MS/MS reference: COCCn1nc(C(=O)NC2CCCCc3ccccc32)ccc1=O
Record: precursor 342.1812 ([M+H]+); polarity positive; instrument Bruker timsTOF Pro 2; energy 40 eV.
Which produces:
<peaks>
(145.102 | 100) = C11H13+
(166.062 | 42) = C7H8N3O2+
(117.070 | 30) = C9H9+
(91.055 | 11) = C7H7+
(130.078 | 8) = C10H10+
(105.070 | 8) = C8H9+
(143.086 | 6) = C11H11+
(123.056 | 4) = C6H7N2O+
</peaks>
Collision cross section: 189.5
